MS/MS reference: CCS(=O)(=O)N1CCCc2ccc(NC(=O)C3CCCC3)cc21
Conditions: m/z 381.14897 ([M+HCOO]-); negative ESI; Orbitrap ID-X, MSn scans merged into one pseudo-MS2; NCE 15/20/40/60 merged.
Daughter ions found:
strong (>30%): 44.99762 241.13344 242.14133 335.14348
medium (5-30%): 173.07103
weak (<5%): 186.02278 243.14897
